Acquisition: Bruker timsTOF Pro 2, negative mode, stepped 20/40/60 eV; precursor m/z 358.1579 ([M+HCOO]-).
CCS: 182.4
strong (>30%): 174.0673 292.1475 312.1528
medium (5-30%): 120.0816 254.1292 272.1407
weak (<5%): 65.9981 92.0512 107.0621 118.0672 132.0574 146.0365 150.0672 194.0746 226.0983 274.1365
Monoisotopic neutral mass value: 313.1602. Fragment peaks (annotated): 312.1528 C15H20F2N3O2-, 272.1407 C15H18N3O2-, 174.0673 C9H8N3O-. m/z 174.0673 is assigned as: C9H8N3O-. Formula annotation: C15H21F2N3O2. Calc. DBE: 6. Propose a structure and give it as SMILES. O=C(NCC(F)(F)C1(O)CCCCC1)c1n[nH]c2c1CCC2.
